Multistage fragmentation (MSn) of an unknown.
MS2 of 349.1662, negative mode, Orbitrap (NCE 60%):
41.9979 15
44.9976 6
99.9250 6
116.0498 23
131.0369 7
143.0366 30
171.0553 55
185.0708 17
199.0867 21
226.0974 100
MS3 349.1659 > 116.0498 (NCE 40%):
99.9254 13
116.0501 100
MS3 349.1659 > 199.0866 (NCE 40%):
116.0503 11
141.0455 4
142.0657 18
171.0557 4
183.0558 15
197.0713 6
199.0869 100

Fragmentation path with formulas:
C20H21N4O2- -(C12H15N3O2)-> C8H6N-
C20H21N4O2- -(C8H10N2O)-> C12H11N2O-
1. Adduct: [M-H]-
2. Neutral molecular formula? C20H22N4O2
3. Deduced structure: COc1ccc(CN2CCN(C(=O)c3c[nH]c4ccccc34)CC2)cn1
4. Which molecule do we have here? 3-{4-[(6-METHOXYPYRIDIN-3-YL)METHYL]PIPERAZINE-1-CARBONYL}-1H-INDOLE
